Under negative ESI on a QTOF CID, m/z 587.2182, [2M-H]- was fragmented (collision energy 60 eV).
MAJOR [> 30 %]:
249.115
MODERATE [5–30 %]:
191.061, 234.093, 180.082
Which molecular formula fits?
C16H14N4O2
Determine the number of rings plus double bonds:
12
What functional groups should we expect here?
carboxylic acid, benzene ring, pyridine
Propose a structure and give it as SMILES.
Cc1c(C=Cc2cnnn2C)nc2ccccc2c1C(=O)O
